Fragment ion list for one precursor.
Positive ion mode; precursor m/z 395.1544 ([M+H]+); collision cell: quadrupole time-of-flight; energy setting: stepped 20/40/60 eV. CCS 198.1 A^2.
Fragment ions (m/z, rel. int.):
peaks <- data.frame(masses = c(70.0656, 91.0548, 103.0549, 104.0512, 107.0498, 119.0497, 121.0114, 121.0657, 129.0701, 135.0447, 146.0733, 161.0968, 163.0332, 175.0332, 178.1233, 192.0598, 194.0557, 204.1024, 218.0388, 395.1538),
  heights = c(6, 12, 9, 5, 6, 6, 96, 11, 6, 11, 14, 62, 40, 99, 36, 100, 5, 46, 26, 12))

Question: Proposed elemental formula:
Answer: C21H22N4O2S
Question: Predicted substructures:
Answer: methoxy, urea, benzene ring, pyrrolidine
Question: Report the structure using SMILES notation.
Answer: COc1ccc(C2CCCN2C(=O)NCc2nnc(-c3ccccc3)s2)cc1
